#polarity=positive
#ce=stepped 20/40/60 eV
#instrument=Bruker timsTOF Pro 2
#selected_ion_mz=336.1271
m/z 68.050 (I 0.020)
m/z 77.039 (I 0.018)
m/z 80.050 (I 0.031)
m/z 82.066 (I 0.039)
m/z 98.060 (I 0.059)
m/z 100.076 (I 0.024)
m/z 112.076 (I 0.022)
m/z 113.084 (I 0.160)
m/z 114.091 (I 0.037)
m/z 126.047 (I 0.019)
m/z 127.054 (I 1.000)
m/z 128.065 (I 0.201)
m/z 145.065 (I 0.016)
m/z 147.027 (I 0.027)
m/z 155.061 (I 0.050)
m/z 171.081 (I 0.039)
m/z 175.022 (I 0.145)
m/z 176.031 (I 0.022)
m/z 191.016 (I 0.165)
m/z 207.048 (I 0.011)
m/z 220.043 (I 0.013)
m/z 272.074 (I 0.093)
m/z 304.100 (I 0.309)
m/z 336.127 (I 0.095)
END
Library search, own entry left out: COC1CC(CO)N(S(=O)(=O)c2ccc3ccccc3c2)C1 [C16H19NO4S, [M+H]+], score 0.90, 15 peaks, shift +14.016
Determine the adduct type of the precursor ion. [M+H]+
Formula: C17H21NO4S
Can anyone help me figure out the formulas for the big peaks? 304.100 C16H18NO3S+; 272.074 C15H14NO2S+; 191.016 C10H7O2S+; 175.022 C10H7OS+; 127.054 C10H7+; 113.084 C6H11NO+; 98.060 C5H8NO+; 82.066 C5H8N+
What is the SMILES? COCC1CC(OC)CN1S(=O)(=O)c1ccc2ccccc2c1
